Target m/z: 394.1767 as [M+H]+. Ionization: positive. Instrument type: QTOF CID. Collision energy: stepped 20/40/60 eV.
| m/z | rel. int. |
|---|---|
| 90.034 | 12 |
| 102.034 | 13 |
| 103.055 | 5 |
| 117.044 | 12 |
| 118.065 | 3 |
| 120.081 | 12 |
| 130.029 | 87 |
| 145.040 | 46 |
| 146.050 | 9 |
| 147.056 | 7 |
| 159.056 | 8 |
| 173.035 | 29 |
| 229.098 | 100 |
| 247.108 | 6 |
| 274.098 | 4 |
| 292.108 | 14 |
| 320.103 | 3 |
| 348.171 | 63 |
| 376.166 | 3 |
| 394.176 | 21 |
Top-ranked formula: C22H23N3O4
Detected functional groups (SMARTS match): carboxylic acid; amide; benzene ring
What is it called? 2-{3-[3-(2-methylpropyl)-4-oxo-3,4-dihydrophthalazine-1-amido]phenyl}propanoic acid
Top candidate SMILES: CC(C)Cn1nc(C(=O)Nc2cccc(C(C)C(=O)O)c2)c2ccccc2c1=O
